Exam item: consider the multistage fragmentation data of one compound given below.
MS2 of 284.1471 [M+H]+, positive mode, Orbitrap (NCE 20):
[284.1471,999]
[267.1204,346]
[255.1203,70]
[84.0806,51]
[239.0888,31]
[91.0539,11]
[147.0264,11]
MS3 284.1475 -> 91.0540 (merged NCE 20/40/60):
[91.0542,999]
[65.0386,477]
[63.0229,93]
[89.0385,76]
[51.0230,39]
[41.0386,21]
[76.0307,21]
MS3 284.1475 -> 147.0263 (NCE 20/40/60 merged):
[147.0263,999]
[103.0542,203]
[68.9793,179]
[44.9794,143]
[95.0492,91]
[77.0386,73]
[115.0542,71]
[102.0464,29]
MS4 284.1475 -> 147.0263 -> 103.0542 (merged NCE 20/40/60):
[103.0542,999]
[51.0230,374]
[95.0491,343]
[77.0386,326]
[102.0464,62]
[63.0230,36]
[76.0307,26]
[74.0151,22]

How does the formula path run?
C18H22NS+ -(C11H15NS)-> C7H7+
C18H22NS+ -(C9H15N)-> C9H7S+ -(CS)-> C8H7+
formula: C18H21NS
name: Tedatioxetine
smiles: Cc1ccc(Sc2ccccc2C2CCNCC2)cc1
